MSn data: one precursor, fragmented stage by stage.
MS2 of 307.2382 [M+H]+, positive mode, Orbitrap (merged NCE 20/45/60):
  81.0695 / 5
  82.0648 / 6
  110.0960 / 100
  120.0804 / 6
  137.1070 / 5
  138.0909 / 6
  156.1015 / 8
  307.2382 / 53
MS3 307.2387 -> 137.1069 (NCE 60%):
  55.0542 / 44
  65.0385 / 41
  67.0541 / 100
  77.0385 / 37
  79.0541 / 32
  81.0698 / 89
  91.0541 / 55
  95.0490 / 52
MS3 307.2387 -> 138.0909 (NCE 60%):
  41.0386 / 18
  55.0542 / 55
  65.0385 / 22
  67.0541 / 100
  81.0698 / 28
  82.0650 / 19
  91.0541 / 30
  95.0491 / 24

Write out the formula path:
C18H31N2O2+ -(C10H18O2)-> C8H13N2+
C18H31N2O2+ -(C10H19NO)-> C8H12NO+
formula	C18H30N2O2
smiles	O=C(NC1CCC2(CCOCC2)CC1)C12CCCC1NCC2
